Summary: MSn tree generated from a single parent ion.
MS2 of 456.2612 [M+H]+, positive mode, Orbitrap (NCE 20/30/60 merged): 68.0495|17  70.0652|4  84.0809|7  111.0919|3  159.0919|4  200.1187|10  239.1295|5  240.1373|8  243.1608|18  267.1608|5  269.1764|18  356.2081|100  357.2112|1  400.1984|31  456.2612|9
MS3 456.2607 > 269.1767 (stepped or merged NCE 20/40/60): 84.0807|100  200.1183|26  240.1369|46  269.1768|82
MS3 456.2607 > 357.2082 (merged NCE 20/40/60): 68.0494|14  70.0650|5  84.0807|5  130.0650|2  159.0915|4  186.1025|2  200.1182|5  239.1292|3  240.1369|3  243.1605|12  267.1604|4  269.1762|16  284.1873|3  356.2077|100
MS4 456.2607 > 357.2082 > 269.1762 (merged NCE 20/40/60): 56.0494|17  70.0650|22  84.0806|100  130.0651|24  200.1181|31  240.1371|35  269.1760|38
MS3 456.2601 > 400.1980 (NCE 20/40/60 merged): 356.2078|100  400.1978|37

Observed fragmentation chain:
C24H34N5O4+ -(C8H13NO4)-> C16H21N4+
C24H34N5O4+ -(C4H8)-> C20H26N5O4+
formula: C24H33N5O4
smiles: Cc1cc(N2CCN(C3CC(C(=O)O)N(C(=O)OC(C)(C)C)C3)CC2)n(-c2ccccc2)n1
